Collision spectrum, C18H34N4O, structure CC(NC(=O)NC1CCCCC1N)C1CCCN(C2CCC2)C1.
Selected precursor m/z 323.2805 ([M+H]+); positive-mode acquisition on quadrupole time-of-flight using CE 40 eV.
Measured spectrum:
# major (> 30 %)
209.165
# moderate (5–30 %)
98.097, 155.119, 166.160
# minor (≤ 5 %)
167.118
